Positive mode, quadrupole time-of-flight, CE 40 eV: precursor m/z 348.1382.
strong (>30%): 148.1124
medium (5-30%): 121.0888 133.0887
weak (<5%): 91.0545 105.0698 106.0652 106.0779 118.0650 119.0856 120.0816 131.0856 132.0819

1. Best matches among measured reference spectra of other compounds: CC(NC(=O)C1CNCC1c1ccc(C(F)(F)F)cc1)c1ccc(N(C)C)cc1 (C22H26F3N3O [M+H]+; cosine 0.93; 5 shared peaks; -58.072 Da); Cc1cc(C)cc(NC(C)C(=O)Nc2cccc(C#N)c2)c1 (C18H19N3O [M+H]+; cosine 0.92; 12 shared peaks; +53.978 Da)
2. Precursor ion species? [M+H]+
3. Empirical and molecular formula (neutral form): C17H21N3O3S
4. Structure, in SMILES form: Cc1ccc(C)c(NC(C)C(=O)Nc2cccc(S(N)(=O)=O)c2)c1
5. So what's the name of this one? 2-[(2,5-dimethylphenyl)amino]-N-(3-sulfamoylphenyl)propanamide
